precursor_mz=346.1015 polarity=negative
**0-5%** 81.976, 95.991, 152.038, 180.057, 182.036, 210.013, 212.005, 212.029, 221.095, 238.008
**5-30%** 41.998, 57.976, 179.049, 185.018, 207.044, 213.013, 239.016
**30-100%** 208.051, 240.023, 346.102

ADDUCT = [M-H]-
FORMULA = C20H17N3OS
FRAGMENTS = 240.023 C12H6N3OS-; 41.998 CNO-
RDBE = 14
SMILES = s1ccn2cc(-c3cccc(NC(=O)c4ccc(C)c(C)c4)c3)nc12
INSTRUMENT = Orbitrap ID-X, MSn scans merged into one pseudo-MS2
COLLISION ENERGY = merged NCE 20/40/45/60
